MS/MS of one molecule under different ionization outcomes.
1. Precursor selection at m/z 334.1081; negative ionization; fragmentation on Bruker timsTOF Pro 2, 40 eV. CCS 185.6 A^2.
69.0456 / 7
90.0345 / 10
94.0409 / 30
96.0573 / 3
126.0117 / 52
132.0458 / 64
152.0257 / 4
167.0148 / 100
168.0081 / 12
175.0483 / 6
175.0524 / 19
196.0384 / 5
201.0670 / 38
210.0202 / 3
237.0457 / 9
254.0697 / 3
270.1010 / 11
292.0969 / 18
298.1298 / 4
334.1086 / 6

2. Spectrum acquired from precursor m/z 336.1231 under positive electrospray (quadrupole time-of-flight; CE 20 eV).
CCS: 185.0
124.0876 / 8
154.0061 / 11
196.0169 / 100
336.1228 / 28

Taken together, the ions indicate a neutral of 335.1154 from 334.1081 as [M-H]-; 335.1158 from 336.1231 as [M+H]+.
Composition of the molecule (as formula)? C15H18ClN5O2
Give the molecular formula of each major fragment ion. from the [M-H]- precursor, 292.0969 C13H15ClN5O-, 201.0670 C11H9N2O2-, 132.0458 C8H6NO-, 126.0117 C6H5ClN-, 94.0409 C4H4N3-
Proposed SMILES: CCn1ncnc1C(C)NC(=O)c1ccc(NC(C)=O)c(Cl)c1
